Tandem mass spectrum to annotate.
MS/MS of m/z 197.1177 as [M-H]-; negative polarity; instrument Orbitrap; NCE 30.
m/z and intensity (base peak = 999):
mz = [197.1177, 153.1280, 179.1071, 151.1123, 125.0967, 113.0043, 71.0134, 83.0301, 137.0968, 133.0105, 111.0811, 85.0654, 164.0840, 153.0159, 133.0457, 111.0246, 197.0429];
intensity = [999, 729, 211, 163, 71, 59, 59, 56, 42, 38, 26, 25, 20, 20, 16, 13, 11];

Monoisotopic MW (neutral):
198.1256
Fragment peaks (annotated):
179.1071 C11H15O2-; 153.1280 C10H17O-; 151.1123 C10H15O-
Formula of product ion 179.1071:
C11H15O2-
NEUTRAL_LOSSES:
H2O (water) to 179.1071; CO2 (carbon dioxide) to 153.1280; CH2O2 (formic acid (or H2O + CO)) to 151.1123
What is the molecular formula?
C11H18O3
Any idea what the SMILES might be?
O=C(O)C1CC(O)(C2CCCCC2)C1
